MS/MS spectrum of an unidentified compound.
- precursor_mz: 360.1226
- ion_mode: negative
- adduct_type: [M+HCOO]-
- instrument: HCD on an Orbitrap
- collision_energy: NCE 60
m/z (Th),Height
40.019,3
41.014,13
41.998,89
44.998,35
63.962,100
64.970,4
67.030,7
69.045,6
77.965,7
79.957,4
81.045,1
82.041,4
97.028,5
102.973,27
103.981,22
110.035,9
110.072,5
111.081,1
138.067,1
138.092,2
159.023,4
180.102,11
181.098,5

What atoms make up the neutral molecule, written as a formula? C13H21N3O4S. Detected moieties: alcohol, sulfonamide. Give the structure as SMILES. CC1CCC(O)(c2nc(CS(=O)(=O)NC3CC3)no2)CC1.
